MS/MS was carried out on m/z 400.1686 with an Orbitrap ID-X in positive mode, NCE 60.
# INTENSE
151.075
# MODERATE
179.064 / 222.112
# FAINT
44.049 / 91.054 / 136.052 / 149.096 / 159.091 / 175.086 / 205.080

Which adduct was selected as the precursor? [M+H]+
What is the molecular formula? C21H25N3O3S
Annotation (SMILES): COc1ccc(CC(=O)NCCn2nc(C)c(-c3ccsc3)c2C)cc1OC
